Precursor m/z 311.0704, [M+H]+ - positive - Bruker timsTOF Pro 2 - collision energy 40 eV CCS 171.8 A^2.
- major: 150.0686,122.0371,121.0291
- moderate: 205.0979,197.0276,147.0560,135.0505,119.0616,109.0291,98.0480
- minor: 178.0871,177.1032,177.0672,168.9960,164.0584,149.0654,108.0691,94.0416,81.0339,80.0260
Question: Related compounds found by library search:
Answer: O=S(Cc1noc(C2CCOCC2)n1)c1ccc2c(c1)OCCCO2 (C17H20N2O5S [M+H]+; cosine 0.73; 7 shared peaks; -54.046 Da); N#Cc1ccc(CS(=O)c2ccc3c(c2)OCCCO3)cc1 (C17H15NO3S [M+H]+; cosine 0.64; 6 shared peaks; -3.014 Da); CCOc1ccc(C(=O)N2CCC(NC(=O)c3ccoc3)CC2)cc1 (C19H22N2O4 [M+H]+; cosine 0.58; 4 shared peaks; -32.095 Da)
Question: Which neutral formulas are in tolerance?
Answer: C8H17F3N2O3S2 (-0.5 ppm), C13H14N2O5S (+2.5 ppm), C16H11ClN4O (+3.2 ppm), C12H16ClFO6 (+3.8 ppm); 77 CHNOPSFCl formulas within 10 ppm
Question: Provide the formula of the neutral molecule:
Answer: C13H14N2O5S
Question: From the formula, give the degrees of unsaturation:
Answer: 8
Question: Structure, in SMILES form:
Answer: Cc1nc(CS(=O)(=O)c2ccc3c(c2)OCCCO3)no1
